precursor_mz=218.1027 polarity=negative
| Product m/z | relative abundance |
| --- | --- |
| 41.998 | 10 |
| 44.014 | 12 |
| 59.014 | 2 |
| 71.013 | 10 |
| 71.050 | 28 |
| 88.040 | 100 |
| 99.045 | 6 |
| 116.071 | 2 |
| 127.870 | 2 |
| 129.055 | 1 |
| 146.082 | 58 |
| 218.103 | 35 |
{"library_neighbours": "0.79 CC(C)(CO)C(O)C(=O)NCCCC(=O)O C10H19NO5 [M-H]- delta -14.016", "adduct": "[M-H]-", "neutral_mass": "219.1107", "candidate_formulas": "C10H18FNOS (+3.0 ppm), C9H17NO5 (-3.2 ppm), C5H13F4N5 (-3.3 ppm)", "formula": "C9H17NO5", "diagnostic_ions": "41.998 = cyanate", "smiles": "N(CCC(=O)O)C(=O)C(O)C(C)(C)CO", "name": "pantothenic acid", "instrument": "Orbitrap ID-X", "collision_energy": "NCE 20/30/60 merged"}
